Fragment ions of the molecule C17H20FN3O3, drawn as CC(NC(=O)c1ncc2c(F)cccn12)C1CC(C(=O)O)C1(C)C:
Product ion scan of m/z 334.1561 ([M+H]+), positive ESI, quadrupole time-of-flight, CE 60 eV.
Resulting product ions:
DOMINANT (> 30 %): [108.025, 135.036 [C7H4FN2+], 163.031 [C8H4FN2O+]]
INTERMEDIATE (5–30 %): [81.071 [C6H9+], 83.050 [C5H7O+], 101.060 [C5H9O2+], 109.102 [C8H13+]]
MINOR (≤ 5 %): [67.055 [C5H7+]]
